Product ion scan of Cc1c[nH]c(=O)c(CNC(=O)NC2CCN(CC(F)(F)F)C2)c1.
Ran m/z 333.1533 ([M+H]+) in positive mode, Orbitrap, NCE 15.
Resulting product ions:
++ [5–30 %]: 333.1536 / 165.0660 / 122.0601. +++ [> 30 %]: 169.0948 / 139.0866.
